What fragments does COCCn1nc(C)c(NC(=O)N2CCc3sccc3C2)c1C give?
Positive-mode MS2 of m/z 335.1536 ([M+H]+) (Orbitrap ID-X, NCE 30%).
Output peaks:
| 196.108 | 100 | [C9H14N3O2+]
| 164.082 | 10 | [C8H10N3O+]
| 140.053 | 10 | [C7H10NS+]
| 111.026 | 3 | [C6H7S+]
| 335.154 | 2 | [C16H23N4O2S+]
| 59.049 | 2 | [C3H7O+]
